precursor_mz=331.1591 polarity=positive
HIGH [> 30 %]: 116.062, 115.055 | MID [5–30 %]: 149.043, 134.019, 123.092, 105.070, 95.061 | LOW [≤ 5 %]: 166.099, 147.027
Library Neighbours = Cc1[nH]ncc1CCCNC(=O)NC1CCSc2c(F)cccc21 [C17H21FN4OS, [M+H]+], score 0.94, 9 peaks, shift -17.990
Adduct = [M+H]+
Candidate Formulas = C17H28ClO2P (+0.8 ppm), C17H22N4OS (+1.2 ppm), C19H23ClN2O (+5.9 ppm), C9H18F4N8O (-6.5 ppm); 47 CHNOPSFCl formulas within 10 ppm
Formula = C17H22N4OS
Fragments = 149.043 C9H9S+, 147.027 C9H7S+, 134.019 C8H6S+, 123.092 C7H11N2+, 116.062 C9H8+, 115.055 C9H7+, 105.070 C8H9+, 95.061 C5H7N2+
Smiles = Cc1[nH]ncc1CCCNC(=O)NC1CCSc2ccccc21
Instrument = Bruker timsTOF Pro 2
Collision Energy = 60 eV
Ccs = 167.4
